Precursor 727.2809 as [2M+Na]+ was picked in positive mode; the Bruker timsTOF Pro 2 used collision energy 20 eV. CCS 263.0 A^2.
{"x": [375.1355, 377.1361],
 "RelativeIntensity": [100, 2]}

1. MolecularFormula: C17H24N2O4S
2. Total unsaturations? 7
